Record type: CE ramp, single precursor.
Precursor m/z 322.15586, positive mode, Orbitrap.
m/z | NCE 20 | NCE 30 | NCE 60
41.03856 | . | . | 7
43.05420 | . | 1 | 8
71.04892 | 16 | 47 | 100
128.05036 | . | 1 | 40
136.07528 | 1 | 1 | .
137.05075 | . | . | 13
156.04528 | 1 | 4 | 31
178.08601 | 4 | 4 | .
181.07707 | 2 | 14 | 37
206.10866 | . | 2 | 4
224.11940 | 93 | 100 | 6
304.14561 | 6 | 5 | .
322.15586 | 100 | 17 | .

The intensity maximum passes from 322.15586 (C16H21FN3O3+) at low energy to 71.04892 (C4H7O+) at high energy.
Adduct	[M+H]+
Fragments	224.11940 C11H15FN3O+; 181.07707 C9H10FN2O+; 137.05075 C7H6FN2+; 71.04892 C4H7O+
Formula	C16H20FN3O3
Smiles	Cc1cnc(C(=O)N2CCN(C(=O)C3CCCO3)CC2)c(F)c1
